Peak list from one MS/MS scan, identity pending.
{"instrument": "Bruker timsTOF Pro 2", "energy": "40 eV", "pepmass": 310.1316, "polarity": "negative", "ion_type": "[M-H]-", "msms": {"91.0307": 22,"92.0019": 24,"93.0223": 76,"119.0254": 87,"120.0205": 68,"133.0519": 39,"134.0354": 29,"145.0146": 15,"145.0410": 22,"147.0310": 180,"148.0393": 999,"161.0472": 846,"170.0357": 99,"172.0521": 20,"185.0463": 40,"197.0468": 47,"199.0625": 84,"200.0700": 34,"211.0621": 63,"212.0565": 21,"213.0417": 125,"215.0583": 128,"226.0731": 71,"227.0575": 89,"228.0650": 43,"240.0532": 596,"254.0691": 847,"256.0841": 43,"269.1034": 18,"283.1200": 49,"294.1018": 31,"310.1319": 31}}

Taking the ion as [M-H]-, the neutral mass is 310.1316 + 1.0073 = 311.1389 Da.
Filtering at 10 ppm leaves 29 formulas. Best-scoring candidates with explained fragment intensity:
C16H17N5O2 +2.1 ppm, 100%
C16H25NOS2 +3.6 ppm, 92%
C11H18ClN9 +4.8 ppm, 90%
C15H21NO6 +6.4 ppm, 93%
C14H16F3N5 +10.0 ppm, 94%
Unlike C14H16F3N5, C16H17N5O2 can explain m/z 294.1018, namely as C15H12N5O2-.
Top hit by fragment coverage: C16H17N5O2 [+2.1 ppm, RDBE 11]
Interpretation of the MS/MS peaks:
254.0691 C12H8N5O2-, loss of C4H8
240.0532 C11H6N5O2-, loss of C5H10
227.0575 C11H7N4O2-, loss of C5H9N
226.0731 C11H8N5O-, loss of C5H8O
161.0472 C7H5N4O-, loss of C9H11NO
147.0310 C6H3N4O-, loss of C10H13NO
119.0254 C6H3N2O-, loss of C10H13N3O
Matched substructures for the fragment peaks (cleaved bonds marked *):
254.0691 *Oc1cc(CNc2ncnc3onc(C)c23)ccn1
240.0532 *Oc1cc(CNc2ncnc3onc(*)c23)ccn1
226.0731 *c1cc(CNc2ncnc3onc(*)c23)ccn1
161.0472 *CNc1ncnc2onc(C)c12
What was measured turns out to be c1c(CNc2ncnc3onc(C)c23)ccnc1OCC1CC1, i.e. C16H17N5O2.
